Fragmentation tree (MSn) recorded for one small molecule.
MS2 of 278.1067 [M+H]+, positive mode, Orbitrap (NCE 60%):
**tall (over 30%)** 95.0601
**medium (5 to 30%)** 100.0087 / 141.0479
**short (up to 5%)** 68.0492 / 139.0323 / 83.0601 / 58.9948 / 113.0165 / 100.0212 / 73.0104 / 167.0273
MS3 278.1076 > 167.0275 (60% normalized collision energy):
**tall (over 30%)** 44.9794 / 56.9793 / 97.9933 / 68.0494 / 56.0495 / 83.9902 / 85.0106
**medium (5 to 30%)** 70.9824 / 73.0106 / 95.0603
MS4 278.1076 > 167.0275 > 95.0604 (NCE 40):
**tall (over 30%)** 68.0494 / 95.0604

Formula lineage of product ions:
C12H16N5OS+ -(C5H9N3)-> C7H7N2OS+ -(C2OS)-> C5H7N2+
1. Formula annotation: C12H15N5OS
2. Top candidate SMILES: c1(CNC(=O)c2cnc(NC3CC3)s2)ccnn1C
